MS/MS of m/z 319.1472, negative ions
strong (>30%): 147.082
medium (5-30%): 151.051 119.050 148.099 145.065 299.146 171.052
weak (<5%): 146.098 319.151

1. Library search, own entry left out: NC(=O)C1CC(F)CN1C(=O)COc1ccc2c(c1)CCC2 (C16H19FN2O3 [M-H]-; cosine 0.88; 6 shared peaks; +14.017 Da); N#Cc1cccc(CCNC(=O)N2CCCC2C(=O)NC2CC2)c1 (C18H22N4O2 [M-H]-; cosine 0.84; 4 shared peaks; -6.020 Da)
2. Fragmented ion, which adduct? [M-H]-
3. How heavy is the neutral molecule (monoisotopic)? 320.1536
4. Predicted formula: C17H21FN2O3
5. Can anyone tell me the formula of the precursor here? C17H20FN2O3-
6. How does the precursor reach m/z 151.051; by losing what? C10H13FO
7. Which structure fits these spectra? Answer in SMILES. NC(=O)C1CC(F)CN1C(=O)COc1ccc2c(c1)CCCC2
8. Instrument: Bruker timsTOF Pro 2
9. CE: stepped 20/40/60 eV
